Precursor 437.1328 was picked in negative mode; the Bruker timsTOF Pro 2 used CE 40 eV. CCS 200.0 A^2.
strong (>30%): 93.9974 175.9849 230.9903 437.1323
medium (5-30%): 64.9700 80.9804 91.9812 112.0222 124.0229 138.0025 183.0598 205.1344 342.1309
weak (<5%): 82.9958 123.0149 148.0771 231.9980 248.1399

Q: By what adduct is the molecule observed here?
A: [M-H]-
Q: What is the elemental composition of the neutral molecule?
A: C19H26N4O4S2
Q: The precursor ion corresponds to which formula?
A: C19H25N4O4S2-
Q: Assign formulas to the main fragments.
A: 230.9903 C7H7N2O3S2-; 175.9849 C5H6NO2S2-; 124.0229 C6H6NS-; 112.0222 C5H6NS-; 93.9974 CH4NO2S-; 91.9812 CH2NO2S-; 80.9804 C4HS-; 64.9700 HO2S-
Q: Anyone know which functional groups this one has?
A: amide, sulfonamide, urea, benzene ring, thiophene
Q: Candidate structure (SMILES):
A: CCN(Cc1ccc(C(=O)N(C)C)cc1)C(=O)NCc1ccc(S(=O)(=O)NC)s1
Q: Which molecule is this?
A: 4-{[ethyl({[5-(methylsulfamoyl)thiophen-2-yl]methyl}carbamoyl)amino]methyl}-N,N-dimethylbenzamide
